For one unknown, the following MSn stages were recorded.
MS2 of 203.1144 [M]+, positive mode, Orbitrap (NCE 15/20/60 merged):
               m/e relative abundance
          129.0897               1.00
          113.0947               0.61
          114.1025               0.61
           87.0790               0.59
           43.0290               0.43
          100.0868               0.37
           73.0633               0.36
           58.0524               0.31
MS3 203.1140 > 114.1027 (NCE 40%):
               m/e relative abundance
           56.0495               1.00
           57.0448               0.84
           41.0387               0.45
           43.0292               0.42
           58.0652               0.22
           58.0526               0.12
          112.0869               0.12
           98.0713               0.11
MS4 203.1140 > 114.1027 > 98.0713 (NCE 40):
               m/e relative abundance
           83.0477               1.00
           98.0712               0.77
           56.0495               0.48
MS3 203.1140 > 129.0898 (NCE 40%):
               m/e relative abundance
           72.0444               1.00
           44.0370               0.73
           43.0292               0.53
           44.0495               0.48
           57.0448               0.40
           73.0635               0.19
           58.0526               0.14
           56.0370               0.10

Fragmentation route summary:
C7H15N4O3+ -(C2H3NO3)-> C5H12N3+ -(CH4)-> C4H8N3+
C7H15N4O3+ -(C2H4NO2)-> C5H11N3O+
Question: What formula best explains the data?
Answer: C7H15N4O3+
Question: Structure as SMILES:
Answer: N(C)=C(NCC1CCOC1)N[N+](=O)O
Question: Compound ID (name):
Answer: (+)-Dinotefuran
